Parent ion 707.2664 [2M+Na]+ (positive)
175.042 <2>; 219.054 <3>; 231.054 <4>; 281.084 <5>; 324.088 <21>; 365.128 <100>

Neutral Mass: 342.1380
Formula: C19H19FN2O3
Smiles: C=CCOc1ccccc1CNC(=O)c1cc(NC(C)=O)ccc1F
Name: 5-acetamido-2-fluoro-N-{[2-(prop-2-en-1-yloxy)phenyl]methyl}benzamide
Instrument: Bruker timsTOF Pro 2
Collision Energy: stepped 20/40/60 eV
Ccs: 254.3
